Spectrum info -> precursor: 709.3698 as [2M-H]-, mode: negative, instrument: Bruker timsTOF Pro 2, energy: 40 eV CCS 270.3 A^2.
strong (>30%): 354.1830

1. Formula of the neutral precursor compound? C20H25N3O3
